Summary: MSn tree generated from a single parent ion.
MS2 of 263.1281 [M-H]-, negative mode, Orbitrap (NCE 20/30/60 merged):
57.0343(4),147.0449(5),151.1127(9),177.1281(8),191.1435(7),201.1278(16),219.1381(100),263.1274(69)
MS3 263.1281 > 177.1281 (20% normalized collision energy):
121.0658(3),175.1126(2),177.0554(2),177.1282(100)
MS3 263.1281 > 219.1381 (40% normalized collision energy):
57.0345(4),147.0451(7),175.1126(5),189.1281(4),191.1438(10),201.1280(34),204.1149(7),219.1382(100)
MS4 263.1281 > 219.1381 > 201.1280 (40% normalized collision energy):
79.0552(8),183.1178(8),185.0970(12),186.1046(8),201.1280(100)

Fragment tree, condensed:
C15H19O4- -(C3H2O3)-> C12H17O-
C15H19O4- -(CO2)-> C14H19O2- -(H2O)-> C14H17O-
{"formula": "C15H20O4", "smiles": "CC1=C2CC3OC3(C)CCC3OC3(C)CC2OC1=O"}
